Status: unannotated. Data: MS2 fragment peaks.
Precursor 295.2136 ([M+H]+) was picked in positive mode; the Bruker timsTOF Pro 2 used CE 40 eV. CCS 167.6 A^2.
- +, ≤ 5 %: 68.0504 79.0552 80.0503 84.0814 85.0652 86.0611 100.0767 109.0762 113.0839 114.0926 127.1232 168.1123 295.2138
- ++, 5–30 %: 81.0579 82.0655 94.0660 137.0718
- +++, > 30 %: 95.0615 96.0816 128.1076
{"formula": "C15H26N4O2", "smiles": "COC1CC(CN(C)C(=O)CCc2cnn(C)c2)N(C)C1"}
